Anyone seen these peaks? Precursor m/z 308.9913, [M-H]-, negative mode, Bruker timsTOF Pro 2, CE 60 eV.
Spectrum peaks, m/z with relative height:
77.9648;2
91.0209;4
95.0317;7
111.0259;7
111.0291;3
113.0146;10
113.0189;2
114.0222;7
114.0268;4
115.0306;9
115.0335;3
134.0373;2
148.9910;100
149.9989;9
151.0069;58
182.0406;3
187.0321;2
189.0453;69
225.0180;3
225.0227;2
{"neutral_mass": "309.9979", "precursor_ion": "C13H7ClFN2O2S-", "fragments": "151.0069 C7H4ClN2-; 148.9910 C7H2ClN2-; 115.0306 C7H3N2-; 114.0222 C7H2N2-; 113.0146 C7HN2-; 95.0317 C6H4F-", "formula": "C13H8ClFN2O2S", "rdbe": "10", "groups": "aniline nitrogen; nitrile; sulfonamide; benzene ring; aryl fluoride; aryl chloride", "smiles": "O=S(=O)(Nc1ccc(Cl)c(C#N)c1)c1ccccc1F"}
